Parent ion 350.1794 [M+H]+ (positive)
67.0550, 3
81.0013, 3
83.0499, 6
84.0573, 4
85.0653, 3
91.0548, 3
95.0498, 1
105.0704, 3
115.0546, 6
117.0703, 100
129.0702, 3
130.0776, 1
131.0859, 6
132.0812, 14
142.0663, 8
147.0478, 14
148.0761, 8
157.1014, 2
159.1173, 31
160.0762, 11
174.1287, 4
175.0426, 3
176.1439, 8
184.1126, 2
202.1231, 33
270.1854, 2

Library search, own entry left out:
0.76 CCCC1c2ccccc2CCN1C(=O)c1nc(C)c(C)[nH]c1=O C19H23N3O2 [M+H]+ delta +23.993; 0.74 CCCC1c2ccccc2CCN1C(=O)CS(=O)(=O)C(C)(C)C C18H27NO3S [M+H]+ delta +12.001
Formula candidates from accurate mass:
C19H27NO3S (+2.7 ppm), C10H24N9O3P (-5.3 ppm), C10H26F2N5O4P (+8.8 ppm); 37 CHNOPSFCl formulas within 10 ppm
State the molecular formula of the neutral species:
C19H27NO3S
Peak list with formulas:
202.1231 C13H16NO+; 176.1439 C12H18N+; 160.0762 C10H10NO+; 159.1173 C12H15+; 148.0761 C9H10NO+; 147.0478 C6H11O2S+; 132.0812 C9H10N+; 117.0703 C9H9+
Compound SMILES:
CCCC1c2ccccc2CCN1C(=O)CC1(CS(C)(=O)=O)CC1
Instrument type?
Bruker timsTOF Pro 2
Energy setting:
40 eV
Collision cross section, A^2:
183.0
